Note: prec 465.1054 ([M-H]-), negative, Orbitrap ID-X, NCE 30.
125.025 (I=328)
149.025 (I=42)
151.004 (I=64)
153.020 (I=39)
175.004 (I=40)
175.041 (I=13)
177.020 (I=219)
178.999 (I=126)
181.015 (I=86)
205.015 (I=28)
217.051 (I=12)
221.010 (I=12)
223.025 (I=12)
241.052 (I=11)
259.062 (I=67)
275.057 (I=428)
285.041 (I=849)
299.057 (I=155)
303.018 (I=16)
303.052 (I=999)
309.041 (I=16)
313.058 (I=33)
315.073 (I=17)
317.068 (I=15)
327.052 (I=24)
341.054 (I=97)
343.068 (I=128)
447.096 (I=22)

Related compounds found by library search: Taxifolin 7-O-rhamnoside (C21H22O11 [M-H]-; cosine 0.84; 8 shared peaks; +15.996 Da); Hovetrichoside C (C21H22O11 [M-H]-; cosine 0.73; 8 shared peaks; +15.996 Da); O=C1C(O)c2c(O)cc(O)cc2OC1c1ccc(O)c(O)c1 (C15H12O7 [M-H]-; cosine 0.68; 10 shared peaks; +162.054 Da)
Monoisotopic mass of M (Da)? 466.1111
Candidate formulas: C17H27ClN4O5S2 (+3.3 ppm), C21H22O12 (+3.3 ppm), C16H28F2O9S2 (-3.4 ppm), C15H20F6N4O4S (+3.7 ppm), C18H26Cl2FN4O3P (+5.0 ppm); 190 CHNOPSFCl formulas within 5 ppm
Elemental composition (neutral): C21H22O12
MS2 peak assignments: 303.052 C15H11O7-, 285.041 C15H9O6-, 275.057 C14H11O6-
State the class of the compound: Phenylpropanoids and polyketides > Flavonoids
Give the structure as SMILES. O=C1c2c(O)cc(OC3OC(CO)C(O)C(O)C3O)cc2OC(c2ccc(O)c(O)c2)C1O
Exam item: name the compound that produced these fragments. Taxifolin 7-glucoside
